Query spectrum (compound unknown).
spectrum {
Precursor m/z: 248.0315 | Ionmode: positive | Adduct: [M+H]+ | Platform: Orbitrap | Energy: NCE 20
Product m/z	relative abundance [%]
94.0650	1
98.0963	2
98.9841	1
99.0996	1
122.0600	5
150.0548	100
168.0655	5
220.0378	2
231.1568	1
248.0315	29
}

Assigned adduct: [M+H]+. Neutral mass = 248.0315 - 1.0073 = 247.0242 Da.
Accurate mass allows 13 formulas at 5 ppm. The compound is C8H10NO6P (-1.4 ppm, 5 rings plus double bonds).
Peak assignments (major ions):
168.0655 C8H10NO3+, loss of metaphosphoric acid (HO3P)
150.0548 C8H8NO2+, loss of phosphoric acid (H3O4P)
122.0600 C7H8NO+, loss of CH3O5P
Natural-product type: Alkaloids / Nicotinic acid alkaloids / Pyridine alkaloids
Top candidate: pyridoxal phosphate, C8H10NO6P, SMILES Cc1ncc(COP(=O)(O)O)c(C=O)c1O
